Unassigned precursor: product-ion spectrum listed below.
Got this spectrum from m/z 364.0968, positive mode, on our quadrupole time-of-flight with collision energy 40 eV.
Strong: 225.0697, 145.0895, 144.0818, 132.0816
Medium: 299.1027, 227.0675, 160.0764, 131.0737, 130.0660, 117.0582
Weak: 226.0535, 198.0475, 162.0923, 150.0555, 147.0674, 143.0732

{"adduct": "[M+H]+", "neutral_mass": "363.0889", "formula": "C16H17N3O5S", "rdbe": "10", "smiles": "NS(=O)(=O)c1ccc2c(c1)CCN2CCOc1ccccc1[N+](=O)[O-]"}
